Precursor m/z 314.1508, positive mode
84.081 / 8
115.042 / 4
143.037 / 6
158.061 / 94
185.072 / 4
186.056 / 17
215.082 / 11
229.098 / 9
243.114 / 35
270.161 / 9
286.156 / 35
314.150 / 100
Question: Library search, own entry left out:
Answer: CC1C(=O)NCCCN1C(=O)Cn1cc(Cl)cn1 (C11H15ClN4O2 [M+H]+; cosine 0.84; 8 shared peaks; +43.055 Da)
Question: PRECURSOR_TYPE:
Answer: [M+H]+
Question: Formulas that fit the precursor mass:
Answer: C15H24NO4P (-2.5 ppm), C17H19N3O3 (+2.8 ppm), C9H23N5O5S (+4.9 ppm), C12H19F4N3O2 (+7.0 ppm), C17H22ClF2N (+8.4 ppm); 34 CHNOPSFCl formulas within 10 ppm
Question: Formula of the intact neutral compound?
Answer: C17H19N3O3
Question: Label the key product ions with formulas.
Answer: 286.156 C16H20N3O2+, 243.114 C14H15N2O2+, 215.082 C12H11N2O2+, 186.056 C11H8NO2+, 158.061 C10H8NO+
Question: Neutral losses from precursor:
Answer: CO (carbon monoxide) to 286.156
Question: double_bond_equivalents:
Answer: 10
Question: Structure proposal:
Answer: COc1ccc2nc(C(=O)N3CCCNC(=O)C3C)ccc2c1
Question: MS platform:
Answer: Bruker timsTOF Pro 2
Question: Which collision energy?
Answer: 20/40/60 eV combined
Question: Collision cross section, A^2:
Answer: 170.4
